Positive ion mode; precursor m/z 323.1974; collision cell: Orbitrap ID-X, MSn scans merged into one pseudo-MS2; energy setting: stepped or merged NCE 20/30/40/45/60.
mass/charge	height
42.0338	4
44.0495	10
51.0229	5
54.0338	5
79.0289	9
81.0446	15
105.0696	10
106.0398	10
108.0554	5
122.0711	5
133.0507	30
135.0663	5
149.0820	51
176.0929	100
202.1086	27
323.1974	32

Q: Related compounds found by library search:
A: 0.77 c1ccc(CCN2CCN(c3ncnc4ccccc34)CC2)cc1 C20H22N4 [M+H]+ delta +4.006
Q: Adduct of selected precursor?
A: [M+H]+
Q: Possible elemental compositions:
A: C10H26N8O2S (+0.6 ppm), C14H27FN2O5 (-0.9 ppm), C18H22N6 (-1.5 ppm), C16H31ClO4 (-3.0 ppm); 11 CHNOPSFCl formulas within 5 ppm
Q: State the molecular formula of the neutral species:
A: C18H22N6
Q: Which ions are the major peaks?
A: 202.1086 C10H12N5+, 176.0929 C8H10N5+, 133.0507 C6H5N4+, 105.0696 C8H9+, 81.0446 C4H5N2+, 54.0338 C3H4N+, 51.0229 C4H3+, 44.0495 C2H6N+
Q: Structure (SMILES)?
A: Cn1cnc2c(N3CCN(CCc4ccccc4)CC3)ncnc21
